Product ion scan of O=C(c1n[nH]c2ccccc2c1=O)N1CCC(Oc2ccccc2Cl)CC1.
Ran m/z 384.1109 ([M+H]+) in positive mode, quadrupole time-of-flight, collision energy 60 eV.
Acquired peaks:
84.082 Th, 4 C5H10N+
89.040 Th, 10 C7H5+
90.035 Th, 36 C6H4N+
117.046 Th, 31
145.040 Th, 100 C8H5N2O+
173.035 Th, 12 C9H5N2O2+
CCS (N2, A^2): 188.6
